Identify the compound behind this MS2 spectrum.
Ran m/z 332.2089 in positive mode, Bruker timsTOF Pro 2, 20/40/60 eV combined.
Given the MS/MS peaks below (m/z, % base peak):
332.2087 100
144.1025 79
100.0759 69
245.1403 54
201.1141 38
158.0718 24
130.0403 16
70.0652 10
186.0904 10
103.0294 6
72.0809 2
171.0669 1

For [M+H]+ the neutral molecule weighs 332.2089 - 1.0073 = 331.2016.
17 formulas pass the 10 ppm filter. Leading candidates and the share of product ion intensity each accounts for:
C17H25N5O2 +2.4 ppm, 100%
C15H30N3O3P -2.6 ppm, 82%
C16H29NO6 +6.4 ppm, 82%
The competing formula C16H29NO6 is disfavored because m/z 103.0294, explained by C17H25N5O2 as C6H3N2+, is not a subformula ion of it.
Result: C17H25N5O2 explains the most MS/MS signal at +2.4 ppm, RDBE 8.
Explained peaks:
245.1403 C13H17N4O+, loss of morpholine (C4H9NO)
201.1141 C11H13N4+, loss of C6H13NO2
158.0718 C9H8N3+, loss of C8H18N2O2
144.1025 C7H14NO2+, loss of C10H12N4
130.0403 C7H4N3+, loss of C10H22N2O2
103.0294 C6H3N2+, loss of C11H23N3O2
100.0759 C5H10NO+, loss of C12H16N4O; methylene-morpholinium
70.0652 C4H8N+, loss of C13H18N4O2
Fragment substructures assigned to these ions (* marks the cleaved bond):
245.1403 *CC(O)CN1CCN(c2ccc(C#N)nc2)CC1
201.1141 *CN1CCN(c2ccc(C#N)nc2)CC1
144.1025 *CC(O)CN1CCOCC1
103.0294 *c1ccc(C#N)nc1
Taken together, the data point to N#Cc1ccc(N2CCN(CC(O)CN3CCOCC3)CC2)cn1 (C17H25N5O2).
